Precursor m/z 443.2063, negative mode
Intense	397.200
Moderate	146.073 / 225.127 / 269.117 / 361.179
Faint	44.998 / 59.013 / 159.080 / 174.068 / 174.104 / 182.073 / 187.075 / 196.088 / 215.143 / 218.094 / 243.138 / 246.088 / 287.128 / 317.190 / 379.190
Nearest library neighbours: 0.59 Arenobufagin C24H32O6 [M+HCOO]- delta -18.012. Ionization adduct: [M+HCOO]-. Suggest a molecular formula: C24H30O5. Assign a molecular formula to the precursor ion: C25H31O7-. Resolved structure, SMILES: C1(O)CC2Oc3c(CCCC(=O)O)cccc3C2C1C=CC(O)C(C)CC#CC. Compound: beraprost. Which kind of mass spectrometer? Orbitrap ID-X, MSn scans merged into one pseudo-MS2. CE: NCE 15/20/40/60 merged.
